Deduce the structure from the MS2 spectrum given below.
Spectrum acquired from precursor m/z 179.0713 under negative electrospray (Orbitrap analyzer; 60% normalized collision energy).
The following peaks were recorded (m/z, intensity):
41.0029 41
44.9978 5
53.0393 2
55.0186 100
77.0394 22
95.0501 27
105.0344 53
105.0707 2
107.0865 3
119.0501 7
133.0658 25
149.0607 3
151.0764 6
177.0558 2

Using [M-H]-, the arithmetic 179.0713 + 1.0073 gives 180.0786 Da for M.
Entry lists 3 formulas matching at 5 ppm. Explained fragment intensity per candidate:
C10H12O3 -0.4 ppm, 100%
C8H14F2S +0.8 ppm, 2%
C5H13ClN4O +4.4 ppm, 48%
The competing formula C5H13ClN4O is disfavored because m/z 95.0501, explained by C10H12O3 as C6H7O-, is not a subformula ion of it.
Formula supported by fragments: C10H12O3, -0.4 ppm, RDBE 5.
Here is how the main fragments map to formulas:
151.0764 C9H11O2-, loss of carbon monoxide (CO)
133.0658 C9H9O-, loss of CH2O2
119.0501 C8H7O-, loss of C2H4O2
105.0344 C7H5O-, loss of C3H6O2 (methyl acetate or propionic acid)
95.0501 C6H7O-, loss of C4H4O2
77.0394 C6H5-, loss of C4H6O3
Answer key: 6-ethyl-2,4-dihydroxy-3-methylbenzaldehyde (C10H12O3); SMILES CCc1cc(O)c(C)c(O)c1C=O
Predicted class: Organooxygen compounds / Carbonyl compounds
